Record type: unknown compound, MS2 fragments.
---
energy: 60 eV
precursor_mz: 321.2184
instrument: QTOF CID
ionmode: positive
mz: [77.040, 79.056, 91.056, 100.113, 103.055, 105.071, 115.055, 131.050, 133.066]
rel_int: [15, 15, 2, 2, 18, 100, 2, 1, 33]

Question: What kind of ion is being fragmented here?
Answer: [M+H]+
Question: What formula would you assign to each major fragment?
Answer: 133.066 C9H9O+; 105.071 C8H9+; 103.055 C8H7+; 79.056 C6H7+; 77.040 C6H5+
Question: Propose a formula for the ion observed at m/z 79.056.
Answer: C6H7+
Question: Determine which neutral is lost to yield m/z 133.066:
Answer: C9H20N2O2
Question: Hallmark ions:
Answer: 91.056 = benzyl/tropylium, 77.040 = phenyl
Question: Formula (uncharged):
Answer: C18H28N2O3
Question: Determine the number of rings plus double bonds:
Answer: 6
Question: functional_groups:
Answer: amide, alcohol, secondary amine, benzene ring
Question: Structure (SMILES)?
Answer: C(C)(C)(C)C(CCO)NCC(=O)NC1CCOc2ccccc21
Question: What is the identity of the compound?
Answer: N-(3,4-dihydro-2H-1-benzopyran-4-yl)-2-[(1-hydroxy-4,4-dimethylpentan-3-yl)amino]acetamide
